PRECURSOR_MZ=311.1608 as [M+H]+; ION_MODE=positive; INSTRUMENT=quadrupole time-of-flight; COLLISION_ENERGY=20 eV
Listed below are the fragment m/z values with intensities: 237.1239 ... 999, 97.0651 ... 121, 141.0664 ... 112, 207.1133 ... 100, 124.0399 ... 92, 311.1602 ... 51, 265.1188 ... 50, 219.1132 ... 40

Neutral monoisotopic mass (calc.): 310.1529. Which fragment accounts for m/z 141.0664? C6H9N2O2+. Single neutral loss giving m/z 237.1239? C3H6O2. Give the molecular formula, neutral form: C15H22N2O5. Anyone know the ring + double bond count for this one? 6. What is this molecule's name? ethyl 2-[(2,5-dimethyl-1,3-oxazol-4-yl)formamido]-2-(oxan-4-yl)acetate. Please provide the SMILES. CCOC(=O)C(NC(=O)c1nc(C)oc1C)C1CCOCC1.
